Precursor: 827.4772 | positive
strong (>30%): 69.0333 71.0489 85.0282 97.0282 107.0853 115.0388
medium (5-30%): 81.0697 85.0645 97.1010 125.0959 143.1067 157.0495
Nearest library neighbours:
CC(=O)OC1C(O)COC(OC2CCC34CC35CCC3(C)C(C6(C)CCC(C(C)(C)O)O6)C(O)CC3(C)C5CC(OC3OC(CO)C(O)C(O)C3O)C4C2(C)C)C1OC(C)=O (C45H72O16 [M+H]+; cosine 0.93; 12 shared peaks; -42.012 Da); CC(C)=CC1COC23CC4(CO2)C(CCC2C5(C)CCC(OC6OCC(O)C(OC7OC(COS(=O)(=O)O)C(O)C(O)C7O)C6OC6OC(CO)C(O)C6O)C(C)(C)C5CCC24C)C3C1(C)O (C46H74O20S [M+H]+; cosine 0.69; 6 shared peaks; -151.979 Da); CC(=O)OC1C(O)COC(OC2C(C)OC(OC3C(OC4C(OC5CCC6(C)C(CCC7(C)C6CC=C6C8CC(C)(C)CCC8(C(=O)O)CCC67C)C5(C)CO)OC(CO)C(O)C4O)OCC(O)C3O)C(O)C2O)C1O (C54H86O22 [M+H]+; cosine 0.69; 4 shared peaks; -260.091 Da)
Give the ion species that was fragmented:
[M+H]+
Calc. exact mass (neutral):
826.4715
What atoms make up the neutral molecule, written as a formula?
C43H70O15
Can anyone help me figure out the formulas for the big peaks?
115.0388 C5H7O3+, 97.0282 C5H5O2+, 85.0282 C4H5O2+, 71.0489 C4H7O+, 69.0333 C4H5O+
Class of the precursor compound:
Lipids and lipid-like molecules > Steroids and steroid derivatives > Steroidal glycosides
Predicted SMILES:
CC(=O)OC1C(OC2CCC34CC35CCC3(C)C(C6(C)CCC(C(C)(C)O)O6)C(O)CC3(C)C5CC(OC3OC(CO)C(O)C(O)C3O)C4C2(C)C)OCC(O)C1O
What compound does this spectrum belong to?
Astragaloside II
Taxonomic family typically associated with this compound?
Fabaceae
Instrument:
Orbitrap ID-X
Energy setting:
NCE 60%
